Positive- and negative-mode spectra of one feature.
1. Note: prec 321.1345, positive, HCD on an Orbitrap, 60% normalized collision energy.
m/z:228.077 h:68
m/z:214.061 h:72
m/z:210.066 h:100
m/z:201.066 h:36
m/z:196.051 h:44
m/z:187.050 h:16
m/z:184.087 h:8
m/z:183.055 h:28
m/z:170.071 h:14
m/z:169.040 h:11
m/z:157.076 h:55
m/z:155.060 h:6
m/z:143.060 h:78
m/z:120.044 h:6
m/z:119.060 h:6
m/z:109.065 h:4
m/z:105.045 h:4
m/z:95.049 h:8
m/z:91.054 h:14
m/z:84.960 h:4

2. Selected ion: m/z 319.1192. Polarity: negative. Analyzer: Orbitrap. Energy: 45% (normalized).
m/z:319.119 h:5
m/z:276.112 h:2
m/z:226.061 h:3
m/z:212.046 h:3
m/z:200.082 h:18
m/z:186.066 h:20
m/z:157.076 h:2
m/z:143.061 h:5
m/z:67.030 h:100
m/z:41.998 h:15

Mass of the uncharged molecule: 320.1272 from 321.1345 as [M+H]+; 320.1265 from 319.1192 as [M-H]-.
formula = C18H16N4O2
fragments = from the [M+H]+ precursor, 228.077 C12H10N3O2+, 214.061 C11H8N3O2+, 210.066 C12H8N3O+, 196.051 C11H6N3O+, 183.055 C11H7N2O+
smiles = Cc1ccc(NC(=O)c2[nH]cnc2C(=O)Nc2ccccc2)cc1
